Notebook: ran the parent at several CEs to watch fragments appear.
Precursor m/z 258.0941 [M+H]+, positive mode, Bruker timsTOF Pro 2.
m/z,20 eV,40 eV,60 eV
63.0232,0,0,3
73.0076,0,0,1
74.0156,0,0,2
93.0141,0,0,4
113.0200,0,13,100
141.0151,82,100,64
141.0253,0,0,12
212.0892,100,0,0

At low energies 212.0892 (C11H12F2NO+) dominates the spectrum; 113.0200 (C6H3F2+) does so at high energies.
{"fragments": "212.0892 C11H12F2NO+; 141.0151 C7H3F2O+; 113.0200 C6H3F2+", "formula": "C12H13F2NO3", "smiles": "c1ccc(F)c(C(=O)NC(C(=O)O)C(C)C)c1F"}
